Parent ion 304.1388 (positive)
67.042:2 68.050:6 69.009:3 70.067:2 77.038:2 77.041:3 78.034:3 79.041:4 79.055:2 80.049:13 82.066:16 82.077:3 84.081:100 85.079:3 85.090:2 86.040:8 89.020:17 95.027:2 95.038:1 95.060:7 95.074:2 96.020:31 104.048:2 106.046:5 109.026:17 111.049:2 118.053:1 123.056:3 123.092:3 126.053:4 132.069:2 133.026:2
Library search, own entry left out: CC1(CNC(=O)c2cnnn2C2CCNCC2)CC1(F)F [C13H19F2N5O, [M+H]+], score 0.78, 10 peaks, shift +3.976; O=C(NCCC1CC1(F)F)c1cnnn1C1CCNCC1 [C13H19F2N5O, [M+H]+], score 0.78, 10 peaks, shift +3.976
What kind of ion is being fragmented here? [M+H]+
Q: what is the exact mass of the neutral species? 303.1307
Assigned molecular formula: C12H16F3N5O
Functional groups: amide, secondary amine, piperidine, trifluoromethyl
Inferred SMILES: O=C(NC1CC1C(F)(F)F)c1cnnn1C1CCNCC1
MS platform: Bruker timsTOF Pro 2
CE: 60 eV
Collision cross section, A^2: 175.9
